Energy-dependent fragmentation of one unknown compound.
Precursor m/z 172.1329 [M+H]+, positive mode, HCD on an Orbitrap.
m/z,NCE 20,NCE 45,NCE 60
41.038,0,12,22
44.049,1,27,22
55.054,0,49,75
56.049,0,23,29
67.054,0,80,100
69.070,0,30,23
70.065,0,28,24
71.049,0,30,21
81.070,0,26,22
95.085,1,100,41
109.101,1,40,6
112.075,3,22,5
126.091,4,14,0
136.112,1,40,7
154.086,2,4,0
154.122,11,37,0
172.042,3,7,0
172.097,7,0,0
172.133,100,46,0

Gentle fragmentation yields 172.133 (C9H18NO2+) as the main ion, while stronger fragmentation makes 67.054 (C5H7+) the main ion.
{"fragments": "154.122 C9H16NO+, 136.112 C9H14N+, 126.091 C7H12NO+, 112.075 C6H10NO+, 109.101 C8H13+, 95.085 C7H11+, 81.070 C6H9+, 71.049 C4H7O+", "formula": "C9H17NO2", "smiles": "C1CC(CCC(=O)O)C(C)CN1", "name": "3-(3-methylpiperidin-4-yl)propanoic acid"}
